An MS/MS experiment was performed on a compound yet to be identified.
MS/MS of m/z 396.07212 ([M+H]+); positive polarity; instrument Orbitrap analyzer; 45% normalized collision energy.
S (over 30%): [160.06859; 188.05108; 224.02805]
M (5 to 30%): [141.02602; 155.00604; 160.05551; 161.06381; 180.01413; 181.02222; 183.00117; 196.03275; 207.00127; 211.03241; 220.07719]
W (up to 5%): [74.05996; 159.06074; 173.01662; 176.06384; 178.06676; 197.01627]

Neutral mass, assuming [M+H]+: 396.07212 - 1.0073 = 395.0648 Da.
Accurate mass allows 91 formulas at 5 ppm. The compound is C18H13ClF3N3O2 (0.0 ppm, 12 rings plus double bonds).
Annotated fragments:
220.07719 C12H11FNO2+, loss of C6H3ClF2N2
211.03241 C11H9ClFO+, loss of C7H5F2N3O
207.00127 C11H5ClFO+, loss of C7H9F2N3O
188.05108 C11H7FNO+, loss of C7H7ClF2N2O
161.06381 C10H8FN+, loss of C8H6ClF2N2O2
160.05551 C10H7FN+, loss of C8H7ClF2N2O2
141.02602 C6H3F2N2+, loss of C12H11ClFNO2
Explained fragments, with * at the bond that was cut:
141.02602 *N=C(*)c1ncc(F)cc1F
Result: Bay 41-4109 racemate | C18H13ClF3N3O2 | COC(=O)C1=C(C)NC(c2ncc(F)cc2F)=NC1c1ccc(F)cc1Cl
